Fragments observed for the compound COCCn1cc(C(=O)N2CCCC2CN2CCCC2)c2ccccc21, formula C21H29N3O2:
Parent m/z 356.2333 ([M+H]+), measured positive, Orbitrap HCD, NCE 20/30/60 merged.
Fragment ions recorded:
<peaks>
59.049;342 [C3H7O+],
144.044;248 [C9H6NO+],
170.060;41 [C11H8NO+],
190.122;38,
202.086;999 [C12H12NO2+],
285.160;892 [C17H21N2O2+],
356.233;528 [C21H30N3O2+]
</peaks>
